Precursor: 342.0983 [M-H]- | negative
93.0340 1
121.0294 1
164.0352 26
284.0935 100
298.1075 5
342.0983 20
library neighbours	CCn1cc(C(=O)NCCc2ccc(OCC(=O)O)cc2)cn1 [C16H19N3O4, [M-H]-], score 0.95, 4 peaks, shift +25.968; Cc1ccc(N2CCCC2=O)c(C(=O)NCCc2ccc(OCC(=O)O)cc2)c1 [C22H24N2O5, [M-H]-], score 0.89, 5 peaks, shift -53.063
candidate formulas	C18H17NO6 (0.0 ppm), C11H17N7O4S (-2.0 ppm), C11H14FN7O5 (+4.5 ppm), C18H18ClN3O2 (-9.3 ppm); 72 CHNOPSFCl formulas within 10 ppm
formula	C18H17NO6
fragments	298.1075 C17H16NO4-, 284.0935 C16H14NO4-, 164.0352 C8H6NO3-
groups	carboxylic acid; amide; benzene ring
smiles	O=C(O)COc1ccc(CCNC(=O)c2ccc3c(c2)OCO3)cc1
instrument	Bruker timsTOF Pro 2
collision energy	stepped 20/40/60 eV
ccs	198.6
